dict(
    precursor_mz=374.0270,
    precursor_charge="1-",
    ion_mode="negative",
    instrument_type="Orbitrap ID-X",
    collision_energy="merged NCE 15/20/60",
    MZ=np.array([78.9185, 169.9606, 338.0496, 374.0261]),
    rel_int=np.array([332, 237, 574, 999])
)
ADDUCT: [M+Cl]-
FORMULA: C14H18BrN3O2
SMILES: NC(=O)C1CCN(CC(=O)Nc2ccc(Br)cc2)CC1
